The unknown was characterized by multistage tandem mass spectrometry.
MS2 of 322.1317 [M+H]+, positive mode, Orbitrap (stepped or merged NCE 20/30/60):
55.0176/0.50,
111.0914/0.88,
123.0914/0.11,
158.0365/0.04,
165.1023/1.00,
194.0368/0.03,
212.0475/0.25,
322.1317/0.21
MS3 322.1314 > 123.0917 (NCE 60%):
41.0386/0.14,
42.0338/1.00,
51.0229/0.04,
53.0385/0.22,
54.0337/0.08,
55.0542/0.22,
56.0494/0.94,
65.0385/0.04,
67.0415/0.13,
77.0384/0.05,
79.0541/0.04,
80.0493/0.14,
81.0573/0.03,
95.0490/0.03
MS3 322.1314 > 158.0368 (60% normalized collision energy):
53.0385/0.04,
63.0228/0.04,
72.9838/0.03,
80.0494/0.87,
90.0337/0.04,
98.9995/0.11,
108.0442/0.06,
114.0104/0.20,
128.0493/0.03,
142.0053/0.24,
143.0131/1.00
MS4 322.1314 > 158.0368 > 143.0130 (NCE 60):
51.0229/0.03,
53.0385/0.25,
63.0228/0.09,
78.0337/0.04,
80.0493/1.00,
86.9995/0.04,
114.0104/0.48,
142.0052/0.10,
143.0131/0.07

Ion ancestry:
C16H21ClN3O2+ -(C9H10ClNO2)-> C7H11N2+
C16H21ClN3O2+ -(C9H12N2O)-> C7H9ClNO+ -(CH3)-> C6H6ClNO+
1. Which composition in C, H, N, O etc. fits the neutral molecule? C16H20ClN3O2
2. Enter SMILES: COc1ccc(Cl)cc1NC(=O)CCn1nc(C)c(C)c1C
